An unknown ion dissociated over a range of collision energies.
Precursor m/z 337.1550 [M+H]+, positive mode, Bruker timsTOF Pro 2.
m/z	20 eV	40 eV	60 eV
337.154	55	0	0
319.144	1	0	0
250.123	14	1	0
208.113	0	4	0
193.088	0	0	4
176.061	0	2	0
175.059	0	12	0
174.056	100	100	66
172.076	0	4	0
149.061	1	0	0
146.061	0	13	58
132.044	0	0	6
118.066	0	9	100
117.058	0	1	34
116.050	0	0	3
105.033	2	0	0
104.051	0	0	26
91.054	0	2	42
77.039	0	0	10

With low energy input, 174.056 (C10H8NO2+) is the prominent product ion; with high energy input, 118.066 (C8H8N+) is.
Best-fit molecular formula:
C20H20N2O3
Identify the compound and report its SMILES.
O=C1CCc2cc(C(=O)N3CCOC(c4ccccc4)C3)ccc2N1
